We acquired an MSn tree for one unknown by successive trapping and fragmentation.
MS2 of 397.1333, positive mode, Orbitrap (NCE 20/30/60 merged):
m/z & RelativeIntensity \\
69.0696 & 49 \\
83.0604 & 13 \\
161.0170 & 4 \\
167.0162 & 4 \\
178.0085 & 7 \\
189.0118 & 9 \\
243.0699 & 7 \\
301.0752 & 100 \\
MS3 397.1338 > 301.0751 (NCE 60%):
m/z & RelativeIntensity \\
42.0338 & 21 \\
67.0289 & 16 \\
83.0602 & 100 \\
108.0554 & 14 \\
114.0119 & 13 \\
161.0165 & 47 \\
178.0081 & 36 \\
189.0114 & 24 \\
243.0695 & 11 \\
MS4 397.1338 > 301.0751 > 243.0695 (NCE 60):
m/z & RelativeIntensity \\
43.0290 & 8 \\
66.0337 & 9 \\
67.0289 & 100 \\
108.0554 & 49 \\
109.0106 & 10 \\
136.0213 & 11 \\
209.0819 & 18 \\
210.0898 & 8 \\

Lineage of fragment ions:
C20H21N4O3S+ -(C6H8O)-> C14H13N4O2S+ -(C2H2O2)-> C12H11N4S+
Which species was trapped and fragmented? [M+H]+. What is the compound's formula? C20H20N4O3S. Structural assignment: Cc1cc(NC(=O)C2CCCC2)n(-c2nc(-c3ccc4c(c3)OCO4)cs2)n1.
